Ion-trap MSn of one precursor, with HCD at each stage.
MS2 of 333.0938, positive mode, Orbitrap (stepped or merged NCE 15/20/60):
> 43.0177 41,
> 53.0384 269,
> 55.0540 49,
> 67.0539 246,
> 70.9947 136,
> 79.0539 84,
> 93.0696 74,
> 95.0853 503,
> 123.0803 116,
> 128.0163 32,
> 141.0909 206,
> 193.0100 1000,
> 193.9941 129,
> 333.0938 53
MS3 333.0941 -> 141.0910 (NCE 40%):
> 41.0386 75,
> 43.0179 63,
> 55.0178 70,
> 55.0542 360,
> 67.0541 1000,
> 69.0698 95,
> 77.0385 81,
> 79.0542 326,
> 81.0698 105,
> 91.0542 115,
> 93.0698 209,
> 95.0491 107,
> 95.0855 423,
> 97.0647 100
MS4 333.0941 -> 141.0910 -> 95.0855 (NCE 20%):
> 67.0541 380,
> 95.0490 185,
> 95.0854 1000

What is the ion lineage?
C13H21N2O4S2+ -(C5H8N2O2S2)-> C8H13O2+ -(CH2O2)-> C7H11+
ADDUCT	[M+H]+
FORMULA	C13H20N2O4S2
SMILES	Cc1nc(S(=O)(=O)NC(=O)CCC2CCOCC2)sc1C
